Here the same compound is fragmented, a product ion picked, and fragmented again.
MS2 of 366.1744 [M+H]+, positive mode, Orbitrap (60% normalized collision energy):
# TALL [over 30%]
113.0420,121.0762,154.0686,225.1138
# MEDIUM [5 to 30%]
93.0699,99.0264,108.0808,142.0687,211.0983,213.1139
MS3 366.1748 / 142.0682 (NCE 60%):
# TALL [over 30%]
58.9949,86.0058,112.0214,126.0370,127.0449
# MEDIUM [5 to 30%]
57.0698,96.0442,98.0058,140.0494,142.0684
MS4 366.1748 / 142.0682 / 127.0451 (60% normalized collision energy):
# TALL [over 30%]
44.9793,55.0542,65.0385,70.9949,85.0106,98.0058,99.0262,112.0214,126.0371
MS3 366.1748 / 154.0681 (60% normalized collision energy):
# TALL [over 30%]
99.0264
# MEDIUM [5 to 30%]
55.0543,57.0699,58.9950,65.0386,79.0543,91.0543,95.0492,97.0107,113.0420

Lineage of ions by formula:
C20H24N5S+, minus C13H12N4 gives C7H12NS+, minus CH3 gives C6H9NS+
C20H24N5S+, minus C12H12N4 gives C8H12NS+
{"formula": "C20H23N5S", "smiles": "CC(C)(C)c1csc(CNc2nc(-c3cccnc3)nc3c2CCC3)n1"}
